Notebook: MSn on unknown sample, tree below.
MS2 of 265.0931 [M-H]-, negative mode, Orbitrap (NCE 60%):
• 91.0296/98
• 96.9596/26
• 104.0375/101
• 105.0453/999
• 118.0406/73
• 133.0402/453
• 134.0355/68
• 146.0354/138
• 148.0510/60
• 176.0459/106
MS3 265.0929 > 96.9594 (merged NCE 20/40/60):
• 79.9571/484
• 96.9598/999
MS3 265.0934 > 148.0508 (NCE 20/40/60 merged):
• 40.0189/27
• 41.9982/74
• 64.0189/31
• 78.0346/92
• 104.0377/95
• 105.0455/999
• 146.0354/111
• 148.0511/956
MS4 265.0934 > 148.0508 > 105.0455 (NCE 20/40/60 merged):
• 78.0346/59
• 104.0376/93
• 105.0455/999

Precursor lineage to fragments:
C11H13N4O4- -(C4H7NO3)-> C7H6N3O- -(CHNO)-> C6H5N2-
{"formula": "C11H14N4O4", "class": "Organoheterocyclic compounds > Pyrrolopyrimidines", "smiles": "O=c1nc[nH]c2c(C3NC(CO)C(O)C3O)c[nH]c12", "name": "Forodesine"}
